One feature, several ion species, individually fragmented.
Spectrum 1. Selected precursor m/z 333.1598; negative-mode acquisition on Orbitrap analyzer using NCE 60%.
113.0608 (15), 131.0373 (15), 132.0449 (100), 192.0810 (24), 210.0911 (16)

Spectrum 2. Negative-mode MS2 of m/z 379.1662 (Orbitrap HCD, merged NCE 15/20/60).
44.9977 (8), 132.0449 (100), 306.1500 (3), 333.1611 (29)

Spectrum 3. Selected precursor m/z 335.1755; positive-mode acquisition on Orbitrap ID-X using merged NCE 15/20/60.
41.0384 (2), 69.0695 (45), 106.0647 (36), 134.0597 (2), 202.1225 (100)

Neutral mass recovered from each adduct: 334.1671 from 333.1598 as [M-H]-, 334.1680 from 379.1662 as [M+HCOO]-, 334.1682 from 335.1755 as [M+H]+.
formula	C21H22N2O2
fragments	from the [M-H]- precursor, 210.0911 C14H12NO-, 192.0810 C14H10N-, 132.0449 C8H6NO-, 131.0373 C8H5NO-
smiles	N#CCc1ccc(OCc2cccc(NC(=O)C3CCCC3)c2)cc1
